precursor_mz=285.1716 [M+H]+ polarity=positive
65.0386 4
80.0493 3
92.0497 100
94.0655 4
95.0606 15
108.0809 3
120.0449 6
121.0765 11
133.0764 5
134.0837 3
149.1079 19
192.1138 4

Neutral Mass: 284.1637
Candidate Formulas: C16H20N4O (+2.2 ppm), C8H24N6O3S (+4.4 ppm), C13H24N4OS (-9.7 ppm); 17 CHNOPSFCl formulas within 10 ppm
Formula: C16H20N4O
Fragments: 149.1079 C9H13N2+, 121.0765 C7H9N2+, 120.0449 C7H6NO+, 95.0606 C5H7N2+, 92.0497 C6H6N+
Name: 2-methyl-6-[2-(1-methyl-1H-pyrazol-5-yl)piperidine-1-carbonyl]pyridine
Smiles: c1cc(C)nc(C(=O)N2CCCCC2c2ccnn2C)c1
Instrument: Bruker timsTOF Pro 2
Collision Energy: 40 eV
Ccs: 172.1
